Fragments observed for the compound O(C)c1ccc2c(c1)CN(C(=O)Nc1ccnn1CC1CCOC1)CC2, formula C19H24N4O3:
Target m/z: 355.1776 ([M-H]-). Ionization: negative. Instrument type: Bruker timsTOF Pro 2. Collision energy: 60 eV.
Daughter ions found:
mz_values: [144.0458,82.0413,146.0610,132.0457,81.0335,119.0503,107.0126,131.0375,130.0664,136.0888,134.0725,108.0202,147.0698,120.0207]
intensity_values: [100,62,56,29,20,12,10,10,6,4,4,4,3,2]
ion: ["C9H6NO-","C3H4N3-","C9H8NO-","C8H6NO-",null,"C8H7O-",null,"C6H3N4-","C9H8N-","C7H10N3-","C7H8N3-","C4H2N3O-",null,"C5H2N3O-"]
